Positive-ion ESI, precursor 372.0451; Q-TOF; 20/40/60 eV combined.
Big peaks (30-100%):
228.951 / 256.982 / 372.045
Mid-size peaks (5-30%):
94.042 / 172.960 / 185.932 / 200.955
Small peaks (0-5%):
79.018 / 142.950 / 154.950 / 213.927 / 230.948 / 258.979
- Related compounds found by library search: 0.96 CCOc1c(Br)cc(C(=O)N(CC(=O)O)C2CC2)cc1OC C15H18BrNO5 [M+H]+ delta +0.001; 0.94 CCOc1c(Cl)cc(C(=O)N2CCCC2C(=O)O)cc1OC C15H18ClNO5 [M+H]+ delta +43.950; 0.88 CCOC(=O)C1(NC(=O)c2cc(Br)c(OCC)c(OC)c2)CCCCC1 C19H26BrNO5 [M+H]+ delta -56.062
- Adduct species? [M+H]+
- Computed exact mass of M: 371.0368
- Molecular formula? C15H18BrNO5
- Structural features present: carboxylic acid; amide; methoxy; benzene ring; pyrrolidine; aryl bromide
- What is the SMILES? CCOc1c(Br)cc(C(=O)N2CCC(C(=O)O)C2)cc1OC
